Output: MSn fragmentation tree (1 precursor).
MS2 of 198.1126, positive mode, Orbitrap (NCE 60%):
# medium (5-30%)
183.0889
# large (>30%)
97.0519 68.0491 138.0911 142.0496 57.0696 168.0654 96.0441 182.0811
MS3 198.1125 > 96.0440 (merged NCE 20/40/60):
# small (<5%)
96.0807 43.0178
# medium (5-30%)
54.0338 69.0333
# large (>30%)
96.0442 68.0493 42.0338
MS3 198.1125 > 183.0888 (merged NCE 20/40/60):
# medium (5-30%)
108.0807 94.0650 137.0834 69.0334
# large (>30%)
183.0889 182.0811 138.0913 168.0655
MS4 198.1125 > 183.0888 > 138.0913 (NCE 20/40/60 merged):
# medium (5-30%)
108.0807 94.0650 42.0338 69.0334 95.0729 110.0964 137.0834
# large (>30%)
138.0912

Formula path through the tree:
C10H16NO3+ -(C5H10O2)-> C5H6NO+
C10H16NO3+ -(CH3)-> C9H13NO3+ -(CHO2)-> C8H12NO+
1. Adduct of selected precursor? [M+H]+
2. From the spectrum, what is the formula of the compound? C10H15NO3
3. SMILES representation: Cc1nc(C(C)(C)C)oc1CC(=O)O
